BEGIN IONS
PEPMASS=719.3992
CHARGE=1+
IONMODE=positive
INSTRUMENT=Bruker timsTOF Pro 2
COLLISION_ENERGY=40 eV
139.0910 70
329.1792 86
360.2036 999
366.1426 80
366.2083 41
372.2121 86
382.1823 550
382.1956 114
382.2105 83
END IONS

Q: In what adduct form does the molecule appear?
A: [2M+H]+
Q: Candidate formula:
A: C18H25N5O3
Q: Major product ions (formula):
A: 360.2036 C18H26N5O3+
Q: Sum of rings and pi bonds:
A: 9
